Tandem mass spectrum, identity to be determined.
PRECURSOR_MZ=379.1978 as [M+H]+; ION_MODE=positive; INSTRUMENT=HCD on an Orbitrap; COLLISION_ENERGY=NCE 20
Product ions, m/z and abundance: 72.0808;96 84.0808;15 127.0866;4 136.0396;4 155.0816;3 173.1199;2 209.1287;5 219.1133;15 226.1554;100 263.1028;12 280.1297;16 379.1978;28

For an [M+H]+ ion, the uncharged species has mass 379.1978 - 1.0073 = 378.1905 Da.
Filtering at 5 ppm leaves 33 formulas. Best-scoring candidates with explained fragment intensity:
C18H26N4O5 +0.5 ppm, 100%
C16H28F2N4O2S +1.1 ppm, 94%
C11H26N10O3S -1.3 ppm, 99%
C12H27N8O4P +3.3 ppm, 94%
C11H23FN10O4 +4.6 ppm, 100%
Result: C18H26N4O5 (+0.5 ppm, RDBE 8). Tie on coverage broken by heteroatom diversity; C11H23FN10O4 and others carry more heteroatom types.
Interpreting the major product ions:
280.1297 C13H18N3O4+, loss of C5H9NO
263.1028 C13H15N2O4+, loss of C5H12N2O
226.1554 C11H20N3O2+, loss of C7H7NO3
219.1133 C12H15N2O2+, loss of C6H12N2O3
209.1287 C11H17N2O2+, loss of C7H10N2O3
84.0808 C5H10N+, loss of C13H17N3O5
72.0808 C4H10N+, loss of C14H17N3O5
Fragment-to-structure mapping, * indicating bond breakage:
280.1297 *C(N)CCCCNC(=O)OCc1ccc([N+](=O)[O-])cc1
263.1028 *C(*)CCCCNC(=O)OCc1ccc([N+](=O)[O-])cc1
226.1554 *C(=O)NCCCCC(N)C(=O)N1CCCC1
209.1287 *C(=O)NCCCCC(*)C(=O)N1CCCC1
In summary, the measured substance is C(CCC(N)C(=O)N1CCCC1)CNC(=O)OCc1ccc([N+](=O)[O-])cc1, of composition C18H26N4O5.
